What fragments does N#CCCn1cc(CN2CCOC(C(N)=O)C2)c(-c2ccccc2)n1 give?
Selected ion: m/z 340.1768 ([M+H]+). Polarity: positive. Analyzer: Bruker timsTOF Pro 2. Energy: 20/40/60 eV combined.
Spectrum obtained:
**high (> 30 %)** 157.077 [C10H9N2+], 210.104 [C13H12N3+]
**mid (5–30 %)** 115.055, 130.066, 140.051 [C10H6N+], 142.067 [C10H8N+], 169.077 [C11H9N2+]
**low (≤ 5 %)** 141.071
